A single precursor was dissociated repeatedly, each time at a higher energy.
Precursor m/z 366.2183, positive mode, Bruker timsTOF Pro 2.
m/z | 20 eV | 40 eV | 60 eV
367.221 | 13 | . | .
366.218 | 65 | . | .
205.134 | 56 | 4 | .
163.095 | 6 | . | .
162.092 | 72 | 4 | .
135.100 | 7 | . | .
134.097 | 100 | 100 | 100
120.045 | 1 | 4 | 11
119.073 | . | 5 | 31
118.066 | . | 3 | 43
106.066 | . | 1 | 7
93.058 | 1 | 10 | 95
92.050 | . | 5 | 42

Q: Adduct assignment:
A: [M+H]+
Q: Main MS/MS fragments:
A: 205.134 C12H17N2O+, 162.092 C10H12NO+, 134.097 C9H12N+, 120.045 C7H6NO+, 119.073 C8H9N+, 118.066 C8H8N+, 93.058 C6H7N+, 92.050 C6H6N+
Q: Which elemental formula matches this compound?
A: C22H27N3O2
Q: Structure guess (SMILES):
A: CCCC(C(=O)Nc1ccc(C(=O)NC2CCCC2)cc1)c1ccccn1
Q: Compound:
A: N-cyclopentyl-4-[2-(pyridin-2-yl)pentanamido]benzamide
